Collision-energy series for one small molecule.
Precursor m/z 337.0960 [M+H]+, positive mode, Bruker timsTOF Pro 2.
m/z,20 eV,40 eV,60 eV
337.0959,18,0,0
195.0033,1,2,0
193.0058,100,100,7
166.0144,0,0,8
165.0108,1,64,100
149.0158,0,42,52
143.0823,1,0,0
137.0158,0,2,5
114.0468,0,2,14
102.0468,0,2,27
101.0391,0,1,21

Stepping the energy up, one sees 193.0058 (C10H6ClO2+) lose its lead to 165.0108 (C9H6ClO+).
- Main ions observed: 193.0058 C10H6ClO2+, 165.0108 C9H6ClO+, 149.0158 C9H6Cl+, 114.0468 C9H6+, 102.0468 C8H6+, 101.0391 C8H5+
- Which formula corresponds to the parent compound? C16H17ClN2O4
- Inferred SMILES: c1cc(Cl)cc2c1OCC(C(=O)N1CCOC(C(=O)NC)C1)=C2
